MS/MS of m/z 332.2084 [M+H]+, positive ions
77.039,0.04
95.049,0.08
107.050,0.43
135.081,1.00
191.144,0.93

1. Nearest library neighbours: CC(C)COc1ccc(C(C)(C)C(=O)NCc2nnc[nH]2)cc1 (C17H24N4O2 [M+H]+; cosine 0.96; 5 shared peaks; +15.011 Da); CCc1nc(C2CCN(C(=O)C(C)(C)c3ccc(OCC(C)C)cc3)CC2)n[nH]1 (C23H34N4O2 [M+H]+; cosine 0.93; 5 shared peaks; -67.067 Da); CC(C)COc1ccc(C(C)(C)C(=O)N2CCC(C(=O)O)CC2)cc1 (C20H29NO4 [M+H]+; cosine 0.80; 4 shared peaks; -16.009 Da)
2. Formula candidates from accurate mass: C17H25N5O2 (+0.9 ppm), C15H30N3O3P (-4.1 ppm), C11H27F2N5O4 (-6.0 ppm), C17H30FNO2S (+9.0 ppm), C14H29N5O2S (-9.3 ppm); 16 CHNOPSFCl formulas within 10 ppm
3. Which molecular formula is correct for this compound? C17H25N5O2
4. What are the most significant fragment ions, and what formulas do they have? 191.144 C13H19O+; 135.081 C9H11O+; 107.050 C7H7O+
5. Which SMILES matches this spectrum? CC(C)COc1ccc(C(C)(C)C(=O)N(C)Cc2nnn[nH]2)cc1
6. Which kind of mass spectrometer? Bruker timsTOF Pro 2
7. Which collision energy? stepped 20/40/60 eV
8. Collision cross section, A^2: 187.6
